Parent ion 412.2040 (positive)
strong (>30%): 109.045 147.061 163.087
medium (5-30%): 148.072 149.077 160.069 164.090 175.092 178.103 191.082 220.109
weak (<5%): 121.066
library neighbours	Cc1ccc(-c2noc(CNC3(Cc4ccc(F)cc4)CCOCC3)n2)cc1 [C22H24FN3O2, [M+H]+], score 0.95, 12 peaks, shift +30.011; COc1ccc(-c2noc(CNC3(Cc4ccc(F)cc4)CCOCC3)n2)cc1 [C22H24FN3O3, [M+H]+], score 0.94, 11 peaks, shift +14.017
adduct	[M+H]+
neutral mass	411.1958
formula	C23H26FN3O3
fragments	175.092 C12H12F+; 147.061 C10H8F+; 109.045 C7H6F+
smiles	c1cc(CC2(NCc3nc(-c4ccc(C)c(OC)c4)no3)CCOCC2)ccc1F
instrument	Bruker timsTOF Pro 2
collision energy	40 eV
ccs	203.1
